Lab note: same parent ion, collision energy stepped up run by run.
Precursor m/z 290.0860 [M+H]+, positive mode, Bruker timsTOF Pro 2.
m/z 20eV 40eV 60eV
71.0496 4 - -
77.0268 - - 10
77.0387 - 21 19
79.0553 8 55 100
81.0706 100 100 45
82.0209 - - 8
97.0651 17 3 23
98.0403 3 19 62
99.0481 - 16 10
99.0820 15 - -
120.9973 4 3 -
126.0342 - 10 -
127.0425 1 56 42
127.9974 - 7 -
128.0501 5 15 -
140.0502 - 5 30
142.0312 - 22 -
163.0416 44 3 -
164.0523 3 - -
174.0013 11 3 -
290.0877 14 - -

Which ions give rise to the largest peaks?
174.0013 C9H4NOS+, 163.0416 C6H11O3S+, 142.0312 C6H8NOS+, 128.0501 C6H7FNO+, 99.0820 C6H11O+, 99.0481 C5H6FN+, 98.0403 C5H5FN+, 97.0651 C6H9O+
Which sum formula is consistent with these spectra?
C12H16FNO4S
Structure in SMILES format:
O=S(=O)(CC1CCCCO1)Nc1cc(O)cc(F)c1
What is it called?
N-(3-fluoro-5-hydroxyphenyl)-1-(oxan-2-yl)methanesulfonamide
